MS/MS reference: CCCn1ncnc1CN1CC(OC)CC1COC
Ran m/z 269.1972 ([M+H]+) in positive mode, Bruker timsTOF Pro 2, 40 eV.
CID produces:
Product m/z	rel. int. [%]	Annotation
71.0494	2	C4H7O+
85.0649	2	C5H9O+
86.0604	14	C4H8NO+
94.0655	20	C6H8N+
96.0812	12	C6H10N+
97.0652	7	C6H9O+
126.0921	10	C7H12NO+
128.1078	6	C7H14NO+
158.1182	100	C8H16NO2+
